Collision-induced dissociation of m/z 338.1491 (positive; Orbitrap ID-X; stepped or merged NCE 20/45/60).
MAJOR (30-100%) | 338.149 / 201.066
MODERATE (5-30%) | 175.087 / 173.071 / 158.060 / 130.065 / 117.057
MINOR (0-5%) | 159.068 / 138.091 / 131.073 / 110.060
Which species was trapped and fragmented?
[M+H]+
Determine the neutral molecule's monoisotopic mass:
337.1426
Which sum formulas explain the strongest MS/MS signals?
201.066 C11H9N2O2+; 175.087 C10H11N2O+; 173.071 C10H9N2O+; 159.068 C10H9NO+; 158.060 C10H8NO+; 131.073 C9H9N+; 130.065 C9H8N+; 117.057 C8H7N+
Lost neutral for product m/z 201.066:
C8H11NO
Provide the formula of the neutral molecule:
C19H19N3O3
Index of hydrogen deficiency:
12
Which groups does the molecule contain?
urea, benzene ring, pyridine, furan
Structure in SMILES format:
c1(-c2ccco2)ccc(CNC(=O)Nc2ccccc2OCC)cn1
